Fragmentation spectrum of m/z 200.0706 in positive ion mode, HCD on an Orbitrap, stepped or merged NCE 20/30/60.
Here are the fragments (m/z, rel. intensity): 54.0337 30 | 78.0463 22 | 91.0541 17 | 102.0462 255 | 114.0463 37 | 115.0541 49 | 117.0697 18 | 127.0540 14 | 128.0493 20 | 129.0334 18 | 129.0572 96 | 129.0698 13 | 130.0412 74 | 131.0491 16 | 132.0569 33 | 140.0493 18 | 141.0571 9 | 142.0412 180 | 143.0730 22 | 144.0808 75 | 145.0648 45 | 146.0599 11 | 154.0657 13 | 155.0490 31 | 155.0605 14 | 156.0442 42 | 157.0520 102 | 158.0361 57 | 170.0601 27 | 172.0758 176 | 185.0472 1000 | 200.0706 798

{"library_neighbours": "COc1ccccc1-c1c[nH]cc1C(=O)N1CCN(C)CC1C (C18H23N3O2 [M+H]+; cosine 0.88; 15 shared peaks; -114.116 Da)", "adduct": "[M+H-H2O]+", "candidate_formulas": "C12H11NO3 (0.0 ppm), C10H13F2NS (+1.0 ppm), C7H12ClN5O (+3.9 ppm), C7H14F3NOS (-4.3 ppm), C6H12N5O2P (+4.7 ppm)", "formula": "C12H11NO3", "fragments": "185.0472 C11H7NO2+; 172.0758 C11H10NO+; 142.0412 C10H6O+", "groups": "carboxylic acid, methoxy, benzene ring", "smiles": "COc1ccccc1-c1c[nH]cc1C(=O)O", "name": "4-(2-methoxyphenyl)-1H-pyrrole-3-carboxylic acid"}
